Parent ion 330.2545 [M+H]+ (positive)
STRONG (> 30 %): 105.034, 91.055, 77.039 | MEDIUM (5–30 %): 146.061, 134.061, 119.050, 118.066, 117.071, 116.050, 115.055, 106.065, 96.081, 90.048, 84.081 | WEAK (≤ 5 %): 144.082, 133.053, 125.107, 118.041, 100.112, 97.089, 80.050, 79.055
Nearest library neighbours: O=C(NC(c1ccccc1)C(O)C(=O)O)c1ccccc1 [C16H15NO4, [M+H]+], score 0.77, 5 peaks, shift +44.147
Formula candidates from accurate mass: C20H31N3O (+1.6 ppm), C10H29F2N9O (+2.8 ppm), C15H31F4N3 (+5.5 ppm); 8 CHNOPSFCl formulas within 10 ppm
What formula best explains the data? C20H31N3O
Which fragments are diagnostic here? 105.034 = benzoyl, 91.055 = benzyl/tropylium, 84.081 = tetrahydropyridinium (piperidine type), 77.039 = phenyl
Elucidated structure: CCCN(CC)Cc1ccc(C(=O)N2CCCC3CNCC32)cc1
Instrument: Bruker timsTOF Pro 2
CE: 60 eV
Collision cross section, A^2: 193.3
